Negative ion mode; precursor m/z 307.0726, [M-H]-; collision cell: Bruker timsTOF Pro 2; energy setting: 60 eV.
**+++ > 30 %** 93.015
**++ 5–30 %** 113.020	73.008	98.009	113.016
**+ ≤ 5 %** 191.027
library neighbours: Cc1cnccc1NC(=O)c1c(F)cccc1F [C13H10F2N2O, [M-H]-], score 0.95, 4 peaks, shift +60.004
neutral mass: 308.0795
candidate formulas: C15H14F2N2OS (+1.3 ppm), C15H17O5P (-4.8 ppm), C17H12F4O (-8.3 ppm); 68 CHNOPSFCl formulas within 10 ppm
formula: C15H14F2N2OS
smiles: Cc1csc(C(NC(=O)c2cccc(F)c2F)C2CC2)n1
name: N-[cyclopropyl(4-methyl-1,3-thiazol-2-yl)methyl]-2,3-difluorobenzamide
